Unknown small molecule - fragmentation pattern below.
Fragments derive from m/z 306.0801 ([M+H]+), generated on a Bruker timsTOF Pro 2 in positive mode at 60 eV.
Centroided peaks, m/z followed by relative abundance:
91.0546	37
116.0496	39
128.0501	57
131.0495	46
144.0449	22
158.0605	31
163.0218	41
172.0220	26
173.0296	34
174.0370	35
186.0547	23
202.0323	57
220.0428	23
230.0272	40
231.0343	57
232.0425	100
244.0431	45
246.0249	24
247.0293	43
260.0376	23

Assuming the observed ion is [M+H]+, M is 306.0801 - 1.0073 = 305.0728 Da.
Got 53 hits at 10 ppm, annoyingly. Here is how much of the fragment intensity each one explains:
C13H9F2N5O2 +1.3 ppm, 88%
C15H15NO4S +2.1 ppm, 97%
C9H16N5O3PS +5.5 ppm, 97%
C13H12FN5OS -6.0 ppm, 92%
C8H12FN7O3S +7.2 ppm, 97%
Equal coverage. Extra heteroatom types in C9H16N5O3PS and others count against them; C15H15NO4S stands (+2.1 ppm, RDBE 9).
Here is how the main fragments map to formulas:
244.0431 C13H10NO2S+, loss of C2H6O2
232.0425 C12H10NO2S+, loss of C3H6O2 (methyl acetate or propionic acid)
231.0343 C12H9NO2S+, loss of C3H7O2
202.0323 C11H8NOS+, loss of C4H8O3
131.0495 C9H7O+, loss of C6H9NO3S
Top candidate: methyl 2-[2-(3,4-dimethoxyphenyl)ethenyl]-1,3-thiazole-5-carboxylate, C15H15NO4S, SMILES COC(=O)c1cnc(C=Cc2ccc(OC)c(OC)c2)s1
